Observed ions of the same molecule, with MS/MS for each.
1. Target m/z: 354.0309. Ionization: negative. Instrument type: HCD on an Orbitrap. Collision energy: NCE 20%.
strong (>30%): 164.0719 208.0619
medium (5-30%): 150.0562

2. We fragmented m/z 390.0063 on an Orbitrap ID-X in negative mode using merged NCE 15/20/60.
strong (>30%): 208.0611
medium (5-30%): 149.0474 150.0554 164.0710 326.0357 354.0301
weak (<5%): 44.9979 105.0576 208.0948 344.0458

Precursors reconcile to 355.0382 from 354.0309 as [M-H]-; 355.0369 from 390.0063 as [M+Cl]-.
1. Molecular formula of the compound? C16H15Cl2NO4
2. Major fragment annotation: from the [M+Cl]- precursor, 354.0301 C16H14Cl2NO4-; 208.0611 C10H10NO4-; 164.0710 C9H10NO2-; 150.0554 C8H8NO2-; 149.0474 C8H7NO2-
3. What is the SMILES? COC(=O)C1=C(C)NC(C)=C(C(=O)O)C1c1cccc(Cl)c1Cl
